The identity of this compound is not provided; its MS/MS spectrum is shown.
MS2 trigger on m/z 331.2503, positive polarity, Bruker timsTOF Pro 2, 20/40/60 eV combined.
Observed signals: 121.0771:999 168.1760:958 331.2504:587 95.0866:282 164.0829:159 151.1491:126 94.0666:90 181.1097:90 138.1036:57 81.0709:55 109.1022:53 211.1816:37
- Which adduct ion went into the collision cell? [M+H]+
- Formula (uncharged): C19H30N4O
- functional_groups: urea, pyrazole
- Best-matching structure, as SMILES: O=C(NC1CCC2(CCCCC2)CC1)NC1CCc2cn[nH]c2C1
